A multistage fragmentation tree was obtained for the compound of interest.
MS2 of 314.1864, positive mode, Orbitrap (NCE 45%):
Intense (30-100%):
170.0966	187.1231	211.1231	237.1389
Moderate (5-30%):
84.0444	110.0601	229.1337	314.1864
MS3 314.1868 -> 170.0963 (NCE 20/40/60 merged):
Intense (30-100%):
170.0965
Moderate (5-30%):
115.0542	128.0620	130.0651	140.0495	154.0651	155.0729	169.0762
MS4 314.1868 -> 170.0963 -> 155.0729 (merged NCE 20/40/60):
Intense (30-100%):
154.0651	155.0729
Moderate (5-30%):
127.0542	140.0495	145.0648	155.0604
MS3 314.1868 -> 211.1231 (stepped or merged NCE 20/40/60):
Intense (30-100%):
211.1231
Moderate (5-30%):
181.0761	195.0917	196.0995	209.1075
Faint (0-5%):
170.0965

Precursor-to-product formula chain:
C18H24N3O2+ -(C6H12N2O2)-> C12H12N+ -(CH3)-> C11H9N+
C18H24N3O2+ -(C4H9NO2)-> C14H15N2+
adduct: [M+H]+
formula: C18H23N3O2
smiles: Cc1cc(C)c2ccnc(N3CC(O)C(CC(N)=O)C3)c2c1C
